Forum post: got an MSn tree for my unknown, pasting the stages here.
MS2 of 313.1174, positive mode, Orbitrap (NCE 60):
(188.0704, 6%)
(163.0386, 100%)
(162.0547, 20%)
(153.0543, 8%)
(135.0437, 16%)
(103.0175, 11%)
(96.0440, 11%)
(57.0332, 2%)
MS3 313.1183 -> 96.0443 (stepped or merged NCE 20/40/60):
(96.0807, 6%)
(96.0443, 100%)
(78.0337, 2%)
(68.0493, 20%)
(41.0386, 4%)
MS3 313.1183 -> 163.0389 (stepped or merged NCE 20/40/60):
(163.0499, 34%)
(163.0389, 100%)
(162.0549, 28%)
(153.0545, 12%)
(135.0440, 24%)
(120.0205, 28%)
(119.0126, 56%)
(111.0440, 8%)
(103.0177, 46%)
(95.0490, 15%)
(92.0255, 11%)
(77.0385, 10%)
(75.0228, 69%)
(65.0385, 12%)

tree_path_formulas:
C17H17N2O4+ -(C12H11NO3)-> C5H6NO+
C17H17N2O4+ -(C8H10N2O)-> C9H7O3+
adduct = [M+H]+
formula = C17H16N2O4
name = methyl 4-[3-(pyridin-3-yloxy)azetidine-1-carbonyl]benzoate
smiles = COC(=O)c1ccc(C(=O)N2CC(Oc3cccnc3)C2)cc1
